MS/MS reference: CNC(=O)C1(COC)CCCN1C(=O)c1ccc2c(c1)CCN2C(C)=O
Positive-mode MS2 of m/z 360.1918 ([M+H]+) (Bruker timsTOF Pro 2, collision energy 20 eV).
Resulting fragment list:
mz,intensity,formula
188.0714,100,C11H10NO2+
301.1556,36,C17H21N2O3+
328.1698,6,C18H22N3O3+
329.1514,21,C18H21N2O4+
330.1486,6,C17H20N3O4+
CCS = 189.3
